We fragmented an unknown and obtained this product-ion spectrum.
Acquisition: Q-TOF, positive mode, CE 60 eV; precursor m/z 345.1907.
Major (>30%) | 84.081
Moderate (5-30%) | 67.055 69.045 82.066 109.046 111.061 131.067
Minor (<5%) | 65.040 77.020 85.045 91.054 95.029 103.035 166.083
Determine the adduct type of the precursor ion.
[M+H]+
Determine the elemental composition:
C16H23F3N4O
Structure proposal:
O=C(NC1CCC(C(F)(F)F)CC1)N1CCC(n2ccnc2)CC1
